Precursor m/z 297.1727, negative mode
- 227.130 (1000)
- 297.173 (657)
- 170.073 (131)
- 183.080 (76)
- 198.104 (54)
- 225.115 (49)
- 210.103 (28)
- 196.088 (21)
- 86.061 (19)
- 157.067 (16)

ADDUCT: [M-H]-
FORMULA: C17H22N4O
RDBE: 9
GROUPS: amide, benzene ring, piperidine
SMILES: CCCC(=O)N1CCC(c2nc(-c3ccccc3)n[nH]2)CC1
INSTRUMENT: Bruker timsTOF Pro 2
COLLISION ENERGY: stepped 20/40/60 eV
CCS: 181.4
